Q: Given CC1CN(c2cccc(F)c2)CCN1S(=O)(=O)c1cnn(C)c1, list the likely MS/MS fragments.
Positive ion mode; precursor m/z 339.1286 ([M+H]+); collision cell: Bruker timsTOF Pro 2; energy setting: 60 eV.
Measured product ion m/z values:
91.055: 3
95.030: 3 "C6H4F+"
109.045: 3 "C7H6F+"
122.041: 4 "C7H5FN+"
123.048: 5
136.056: 4 "C8H7FN+"
138.072: 100 "C8H9FN+"
152.088: 2 "C9H11FN+"
CCS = 176.1
